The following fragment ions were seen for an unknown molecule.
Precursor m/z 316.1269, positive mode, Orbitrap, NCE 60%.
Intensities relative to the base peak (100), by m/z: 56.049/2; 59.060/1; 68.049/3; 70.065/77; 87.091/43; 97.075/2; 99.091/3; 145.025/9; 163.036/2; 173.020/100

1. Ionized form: [M+H]+
2. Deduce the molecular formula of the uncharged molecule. C14H16F3N3O2
3. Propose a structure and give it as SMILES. NC1CCN(C(=O)CNC(=O)c2cccc(C(F)(F)F)c2)C1
